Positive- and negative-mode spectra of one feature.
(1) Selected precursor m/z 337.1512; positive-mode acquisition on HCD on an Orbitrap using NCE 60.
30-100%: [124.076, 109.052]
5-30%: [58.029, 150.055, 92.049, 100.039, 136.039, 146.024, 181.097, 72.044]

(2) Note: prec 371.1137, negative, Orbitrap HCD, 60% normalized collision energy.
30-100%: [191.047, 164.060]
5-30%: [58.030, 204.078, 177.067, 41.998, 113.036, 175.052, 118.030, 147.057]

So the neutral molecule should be 336.1439 from 337.1512 as [M+H]+, 336.1443 from 371.1137 as [M+Cl]-.
Q: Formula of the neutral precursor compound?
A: C15H20N4O5
Q: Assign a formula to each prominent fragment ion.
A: from the [M+H]+ precursor, 150.055 C8H8NO2+, 124.076 C7H10NO+, 100.039 C4H6NO2+, 92.049 C6H6N+, 58.029 C2H4NO+
Q: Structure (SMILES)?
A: CNC(=O)c1ccc(OC)c(NC(=O)CNC(=O)CNC(C)=O)c1
